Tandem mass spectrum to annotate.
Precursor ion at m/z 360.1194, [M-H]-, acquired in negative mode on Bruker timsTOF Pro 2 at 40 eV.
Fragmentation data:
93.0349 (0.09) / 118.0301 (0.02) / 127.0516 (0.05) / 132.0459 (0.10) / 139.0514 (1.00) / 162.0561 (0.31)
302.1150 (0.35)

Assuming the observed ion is [M-H]-, M is 360.1194 + 1.0073 = 361.1267 Da.
Within 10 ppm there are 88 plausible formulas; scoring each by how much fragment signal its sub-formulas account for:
C12H20ClN7O4 +0.4 ppm, 100%
C11H20N7O5P +0.9 ppm, 100%
C17H19N3O6 -2.0 ppm, 100%
Fragment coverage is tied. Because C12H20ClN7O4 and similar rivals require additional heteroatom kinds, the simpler C17H19N3O6 is chosen (-2.0 ppm; RDBE 10).
Annotated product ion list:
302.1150 C15H16N3O4-, loss of C2H2O2
162.0561 C9H8NO2-, loss of C8H10N2O4
139.0514 C6H7N2O2-, loss of C11H11NO4
132.0459 C8H6NO-, loss of C9H12N2O5
127.0516 C5H7N2O2-, loss of C12H11NO4
93.0349 C6H5O-, loss of C11H13N3O5
Annotation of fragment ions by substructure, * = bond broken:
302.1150 *Oc1ccc(C(=O)N2CCN3C(=O)N(CC)C(=O)C3C2)cc1
127.0516 *C1C(=O)N(CC)C(=O)N1*
93.0349 *Oc1ccc(*)cc1
The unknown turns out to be 2-(4-{2-ethyl-1,3-dioxo-octahydroimidazo[1,5-a]pyrazine-7-carbonyl}phenoxy)acetic acid; its formula is C17H19N3O6 and its SMILES is C1CN2C(=O)N(CC)C(=O)C2CN1C(=O)c1ccc(OCC(=O)O)cc1.
